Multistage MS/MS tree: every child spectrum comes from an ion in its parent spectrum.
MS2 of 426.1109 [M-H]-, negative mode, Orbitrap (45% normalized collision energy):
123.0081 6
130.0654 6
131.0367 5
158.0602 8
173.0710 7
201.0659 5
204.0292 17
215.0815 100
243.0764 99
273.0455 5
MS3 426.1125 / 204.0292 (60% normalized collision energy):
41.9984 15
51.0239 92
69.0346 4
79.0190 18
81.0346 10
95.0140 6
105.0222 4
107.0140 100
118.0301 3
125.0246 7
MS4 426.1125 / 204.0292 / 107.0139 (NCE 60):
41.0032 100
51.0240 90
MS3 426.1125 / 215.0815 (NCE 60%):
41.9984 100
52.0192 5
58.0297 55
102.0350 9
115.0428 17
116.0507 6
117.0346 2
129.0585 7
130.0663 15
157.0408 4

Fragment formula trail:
C21H20N3O5S-, minus C9H9NO3S gives C12H11N2O2-
{"formula": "C21H21N3O5S", "name": "N-{4-[3-(2,3-DIHYDRO-1H-INDOLE-1-SULFONYL)-4-METHOXYPHENYL]-3-METHYL-1,2-OXAZOL-5-YL}ACETAMIDE", "smiles": "COc1ccc(-c2c(C)noc2NC(C)=O)cc1S(=O)(=O)N1CCc2ccccc21"}
